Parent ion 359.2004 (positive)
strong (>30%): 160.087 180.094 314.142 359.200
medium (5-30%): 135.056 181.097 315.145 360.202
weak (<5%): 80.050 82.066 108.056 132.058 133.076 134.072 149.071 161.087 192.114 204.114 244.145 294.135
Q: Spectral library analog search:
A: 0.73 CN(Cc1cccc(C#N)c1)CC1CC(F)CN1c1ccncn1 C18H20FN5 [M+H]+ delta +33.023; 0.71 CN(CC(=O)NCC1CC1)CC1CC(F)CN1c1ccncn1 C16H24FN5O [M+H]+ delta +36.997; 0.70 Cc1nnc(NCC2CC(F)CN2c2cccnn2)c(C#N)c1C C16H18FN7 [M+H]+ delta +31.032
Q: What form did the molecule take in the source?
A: [M+H]+
Q: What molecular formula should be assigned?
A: C18H23FN6O
Q: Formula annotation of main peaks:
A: 314.142 C16H17FN5O+; 244.145 C14H18N3O+; 180.094 C9H11FN3+; 160.087 C9H10N3+; 135.056 C7H7N2O+
Q: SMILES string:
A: CN(C)C(=O)c1ccc(N(C)CC2CC(F)CN2c2ccncn2)nc1
Q: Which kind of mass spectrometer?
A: Bruker timsTOF Pro 2
Q: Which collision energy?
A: stepped 20/40/60 eV
Q: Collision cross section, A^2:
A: 176.3
